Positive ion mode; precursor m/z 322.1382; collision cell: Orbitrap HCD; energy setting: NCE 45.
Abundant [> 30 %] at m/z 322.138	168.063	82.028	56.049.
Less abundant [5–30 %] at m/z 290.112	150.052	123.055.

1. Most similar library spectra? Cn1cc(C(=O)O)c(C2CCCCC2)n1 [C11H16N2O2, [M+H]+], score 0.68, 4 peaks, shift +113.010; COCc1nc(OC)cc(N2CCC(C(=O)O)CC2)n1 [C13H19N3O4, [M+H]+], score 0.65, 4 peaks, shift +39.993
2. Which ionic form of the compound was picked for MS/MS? [M+H]+
3. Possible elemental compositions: C14H22F2NO3P (+1.2 ppm), C13H18F3N3O3 (+2.8 ppm), C15H19N3O5 (-4.8 ppm); 21 CHNOPSFCl formulas within 5 ppm
4. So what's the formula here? C13H18F3N3O3
5. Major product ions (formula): 290.112 C12H15F3N3O2+; 168.063 C6H9F3NO+; 150.052 C6H7F3N+; 123.055 C6H7N2O+; 56.049 C3H6N+
6. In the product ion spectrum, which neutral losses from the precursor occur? CH4O (methanol) to 290.112
7. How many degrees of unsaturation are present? 5
8. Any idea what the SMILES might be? COCc1nc(OC)cc(N2CCC(O)(C(F)(F)F)CC2)n1
